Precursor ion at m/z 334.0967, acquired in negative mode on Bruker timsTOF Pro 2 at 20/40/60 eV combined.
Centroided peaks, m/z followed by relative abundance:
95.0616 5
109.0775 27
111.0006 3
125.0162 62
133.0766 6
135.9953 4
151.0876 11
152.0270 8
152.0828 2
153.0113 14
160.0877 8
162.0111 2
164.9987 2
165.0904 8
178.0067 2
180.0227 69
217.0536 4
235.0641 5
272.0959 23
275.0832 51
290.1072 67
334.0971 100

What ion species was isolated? [M-H]-
exact_mass_neutral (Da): 335.1037
Precursor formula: C16H17ClN3O3-
Key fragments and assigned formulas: 290.1072 C15H17ClN3O-; 180.0227 C9H7ClNO-; 125.0162 C7H6Cl-
Interpret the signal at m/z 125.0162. C7H6Cl-
Identify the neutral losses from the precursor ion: CO2 (carbon dioxide) to 290.1072
Which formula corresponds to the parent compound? C16H18ClN3O3
How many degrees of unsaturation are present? 9
Contained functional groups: carboxylic acid, amide, benzene ring, pyrazole, aryl chloride
Annotated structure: CCc1cc(C(=O)N(CC(=O)O)Cc2ccc(Cl)cc2)n(C)n1
